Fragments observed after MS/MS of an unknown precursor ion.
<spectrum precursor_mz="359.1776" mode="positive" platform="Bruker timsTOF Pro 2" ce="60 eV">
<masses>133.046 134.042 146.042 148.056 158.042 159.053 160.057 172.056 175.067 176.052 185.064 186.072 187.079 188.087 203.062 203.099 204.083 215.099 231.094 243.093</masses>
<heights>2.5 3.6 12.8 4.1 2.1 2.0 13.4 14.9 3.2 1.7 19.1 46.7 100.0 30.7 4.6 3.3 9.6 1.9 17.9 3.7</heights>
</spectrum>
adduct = [M+H]+
formula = C20H23FN2O3
smiles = O=C(NCC1(CO)CCOCC1)c1cc(C2CC2)nc2ccc(F)cc12
name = 2-cyclopropyl-6-fluoro-N-{[4-(hydroxymethyl)oxan-4-yl]methyl}quinoline-4-carboxamide
